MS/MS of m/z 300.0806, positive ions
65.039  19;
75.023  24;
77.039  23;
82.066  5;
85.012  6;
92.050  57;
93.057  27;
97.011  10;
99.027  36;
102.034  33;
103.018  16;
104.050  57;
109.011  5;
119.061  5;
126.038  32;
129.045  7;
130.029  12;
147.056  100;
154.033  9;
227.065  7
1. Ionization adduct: [M+H]+
2. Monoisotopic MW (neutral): 299.0728
3. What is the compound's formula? C15H13N3O2S
4. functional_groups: amide; benzene ring; thiophene; pyrimidine
5. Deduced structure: Cc1sc2nc(-c3cccc(C(N)=O)c3)[nH]c(=O)c2c1C
6. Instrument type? Bruker timsTOF Pro 2
7. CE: 60 eV
8. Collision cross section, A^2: 170.9
